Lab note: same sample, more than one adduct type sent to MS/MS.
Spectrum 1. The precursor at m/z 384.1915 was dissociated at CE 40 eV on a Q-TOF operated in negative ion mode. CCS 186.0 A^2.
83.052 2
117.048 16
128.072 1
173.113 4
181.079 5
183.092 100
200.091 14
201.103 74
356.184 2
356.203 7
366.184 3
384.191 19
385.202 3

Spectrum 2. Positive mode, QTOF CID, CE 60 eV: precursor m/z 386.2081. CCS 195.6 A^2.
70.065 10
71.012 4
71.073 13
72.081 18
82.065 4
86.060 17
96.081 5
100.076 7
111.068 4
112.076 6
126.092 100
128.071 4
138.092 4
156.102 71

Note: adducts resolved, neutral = 385.1988 from 384.1915 as [M-H]-, 385.2008 from 386.2081 as [M+H]+.
{"formula": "C21H27N3O4", "fragments": "from the [M-H]- precursor, 356.203 C20H26N3O3-; 201.103 C12H13N2O-; 183.092 C12H11N2-; 181.079 C12H9N2-; 117.048 C7H5N2-", "smiles": "C1COCC12CN(CC(=O)N1c3ccccc3NC(=O)C13CCCC3)CCO2"}
